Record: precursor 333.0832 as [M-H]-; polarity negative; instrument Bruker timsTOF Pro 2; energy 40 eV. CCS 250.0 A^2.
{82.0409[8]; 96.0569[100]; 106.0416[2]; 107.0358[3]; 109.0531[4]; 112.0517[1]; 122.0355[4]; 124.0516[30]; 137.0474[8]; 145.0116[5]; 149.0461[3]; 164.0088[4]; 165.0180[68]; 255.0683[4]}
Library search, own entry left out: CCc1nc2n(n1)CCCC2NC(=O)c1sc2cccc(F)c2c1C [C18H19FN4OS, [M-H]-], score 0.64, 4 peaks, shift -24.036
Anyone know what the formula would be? C15H15FN4O2S
MS2 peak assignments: 165.0180 C9H6FS-; 137.0474 C5H5N4O-; 124.0516 C5H6N3O-; 96.0569 C4H6N3-; 82.0409 C3H4N3-
What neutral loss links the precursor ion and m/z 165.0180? C6H8N4O2
Enter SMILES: Cc1nc(C(CO)NC(=O)c2sc3cccc(F)c3c2C)n[nH]1
